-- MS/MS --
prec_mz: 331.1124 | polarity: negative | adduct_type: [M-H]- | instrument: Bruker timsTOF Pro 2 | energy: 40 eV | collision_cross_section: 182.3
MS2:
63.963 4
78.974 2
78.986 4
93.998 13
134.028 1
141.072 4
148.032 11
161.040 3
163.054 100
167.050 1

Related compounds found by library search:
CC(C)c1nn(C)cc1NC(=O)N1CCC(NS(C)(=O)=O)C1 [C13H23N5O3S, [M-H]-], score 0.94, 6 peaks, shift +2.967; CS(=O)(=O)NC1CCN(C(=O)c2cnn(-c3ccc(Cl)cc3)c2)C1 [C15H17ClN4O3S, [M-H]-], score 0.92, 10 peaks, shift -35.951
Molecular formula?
C17H20N2O3S
Annotation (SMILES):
CS(=O)(=O)NC1CCN(C(=O)Cc2cccc3ccccc23)C1
Common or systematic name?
N-{1-[2-(naphthalen-1-yl)acetyl]pyrrolidin-3-yl}methanesulfonamide
